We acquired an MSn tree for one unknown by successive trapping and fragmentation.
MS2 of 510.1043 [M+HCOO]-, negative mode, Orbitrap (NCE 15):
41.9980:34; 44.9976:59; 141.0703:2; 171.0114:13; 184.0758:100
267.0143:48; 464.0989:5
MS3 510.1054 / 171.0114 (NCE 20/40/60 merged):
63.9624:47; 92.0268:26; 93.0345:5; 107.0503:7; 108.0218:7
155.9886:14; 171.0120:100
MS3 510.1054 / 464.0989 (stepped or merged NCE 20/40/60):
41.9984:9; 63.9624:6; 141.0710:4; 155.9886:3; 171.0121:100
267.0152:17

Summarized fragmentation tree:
C26H24NO6S2-, minus C19H17NO3S gives C7H7O3S-
C26H24NO6S2-, minus CH2O2 gives C25H22NO4S2-
Which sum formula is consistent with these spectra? C25H23NO4S2. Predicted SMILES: COc1ccc(S(=O)(=O)C(CNC(=O)Cc2cccc3ccccc23)c2cccs2)cc1.
